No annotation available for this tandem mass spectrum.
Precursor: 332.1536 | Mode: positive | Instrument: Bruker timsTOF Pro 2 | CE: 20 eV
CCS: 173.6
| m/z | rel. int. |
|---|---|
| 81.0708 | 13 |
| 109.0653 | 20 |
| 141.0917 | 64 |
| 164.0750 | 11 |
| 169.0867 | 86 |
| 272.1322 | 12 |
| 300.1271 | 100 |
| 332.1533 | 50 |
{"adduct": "[M+H]+", "formula": "C15H25NO5S", "smiles": "O(C)C(=O)C1CCC(C(=O)N2CCC(C)S(=O)(=O)CC2)CC1"}
